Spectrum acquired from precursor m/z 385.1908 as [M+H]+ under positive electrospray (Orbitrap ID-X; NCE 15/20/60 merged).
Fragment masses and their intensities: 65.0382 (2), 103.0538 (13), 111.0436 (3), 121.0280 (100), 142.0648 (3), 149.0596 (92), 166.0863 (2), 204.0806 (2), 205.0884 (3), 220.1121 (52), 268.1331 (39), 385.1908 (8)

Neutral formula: C25H24N2O2
Identify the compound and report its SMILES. CCOc1ccc(C(=O)NCC(c2ccccc2)c2c[nH]c3ccccc23)cc1
